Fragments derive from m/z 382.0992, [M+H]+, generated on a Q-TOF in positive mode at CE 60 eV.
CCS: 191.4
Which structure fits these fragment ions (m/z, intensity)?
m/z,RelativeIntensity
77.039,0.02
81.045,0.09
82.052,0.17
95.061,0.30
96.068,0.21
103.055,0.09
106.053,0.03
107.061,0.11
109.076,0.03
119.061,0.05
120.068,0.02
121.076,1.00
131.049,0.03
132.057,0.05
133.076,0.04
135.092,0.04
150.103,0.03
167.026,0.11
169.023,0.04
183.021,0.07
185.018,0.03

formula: C17H20ClN3O3S
smiles: CC1Cc2cc(S(=O)(=O)NCC3CCc4nccn4C3)cc(Cl)c2O1
name: 7-chloro-N-({5H,6H,7H,8H-imidazo[1,2-a]pyridin-6-yl}methyl)-2-methyl-2,3-dihydro-1-benzofuran-5-sulfonamide
